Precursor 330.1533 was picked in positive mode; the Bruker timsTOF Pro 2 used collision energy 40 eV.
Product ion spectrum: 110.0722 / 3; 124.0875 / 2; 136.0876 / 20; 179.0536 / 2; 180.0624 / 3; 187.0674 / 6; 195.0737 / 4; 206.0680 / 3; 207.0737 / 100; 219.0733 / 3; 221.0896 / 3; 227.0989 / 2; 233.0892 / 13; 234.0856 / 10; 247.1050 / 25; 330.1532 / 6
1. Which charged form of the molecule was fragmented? [M+H]+
2. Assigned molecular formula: C17H17F2N5
3. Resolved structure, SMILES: Fc1ccc2c(N3CCCC3c3nncn3C)cc(C)nc2c1F
